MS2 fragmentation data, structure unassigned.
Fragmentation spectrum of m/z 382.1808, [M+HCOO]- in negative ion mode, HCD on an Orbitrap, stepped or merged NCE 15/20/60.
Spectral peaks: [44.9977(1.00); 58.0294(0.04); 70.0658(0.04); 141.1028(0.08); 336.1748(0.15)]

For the [M+HCOO]- case the neutral comes to 382.1808 - 44.9982 = 337.1826 Da.
Taking C17H27N3O2S from the 15 candidates at 5 ppm (+0.6 ppm error, RDBE 6).
Working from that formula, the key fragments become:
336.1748 C17H26N3O2S-, loss of formic acid from the adduct (CH2O2)
141.1028 C7H13N2O-, loss of C11H15NO3S
70.0658 C4H8N-, loss of C14H20N2O4S
58.0294 C2H4NO-, loss of C16H24N2O3S
Each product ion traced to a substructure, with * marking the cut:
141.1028 *N1CCCN(C(C)=O)CC1
58.0294 *N(*)C(C)=O
We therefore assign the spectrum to N1(C(=O)NC(CC(C)C)c2cccs2)CCCN(C(C)=O)CC1, a compound of formula C17H27N3O2S.
